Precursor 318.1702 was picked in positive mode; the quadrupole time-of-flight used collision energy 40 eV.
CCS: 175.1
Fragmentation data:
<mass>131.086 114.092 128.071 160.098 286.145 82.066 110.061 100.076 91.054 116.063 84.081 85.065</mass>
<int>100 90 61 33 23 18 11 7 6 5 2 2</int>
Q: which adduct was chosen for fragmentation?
[M+H]+
Dominant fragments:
131.086 C10H11+, 128.071 C6H10NO2+, 114.092 C6H12NO+
m/z 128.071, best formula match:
C6H10NO2+
Q: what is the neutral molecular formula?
C18H23NO4
Structural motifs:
carboxylic acid, amide, methoxy, benzene ring, pyrrolidine
SMILES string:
COCC1(C(=O)O)CCCN1C(=O)Cc1ccc2c(c1)CCC2
